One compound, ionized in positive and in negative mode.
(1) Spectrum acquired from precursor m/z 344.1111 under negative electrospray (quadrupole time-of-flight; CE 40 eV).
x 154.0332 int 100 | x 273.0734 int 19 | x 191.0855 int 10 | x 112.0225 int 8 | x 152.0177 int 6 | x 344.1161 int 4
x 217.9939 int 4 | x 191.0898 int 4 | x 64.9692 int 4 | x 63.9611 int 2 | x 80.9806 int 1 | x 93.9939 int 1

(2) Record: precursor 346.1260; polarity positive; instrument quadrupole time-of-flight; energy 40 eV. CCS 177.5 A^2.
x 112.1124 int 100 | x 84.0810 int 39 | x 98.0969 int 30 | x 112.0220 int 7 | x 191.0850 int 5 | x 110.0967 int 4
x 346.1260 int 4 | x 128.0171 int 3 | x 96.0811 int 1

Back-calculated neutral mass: 345.1184 from 344.1111 as [M-H]-, 345.1187 from 346.1260 as [M+H]+.
Formula	C14H23N3O3S2
Fragments	from the [M+H]+ precursor, 191.0850 C7H15N2O2S+, 112.1124 C7H14N+, 112.0220 C5H6NS+, 98.0969 C6H12N+, 84.0810 C5H10N+
Smiles	s1c(CNC(C)=O)ccc1S(=O)(=O)NCC1CCCN1CC
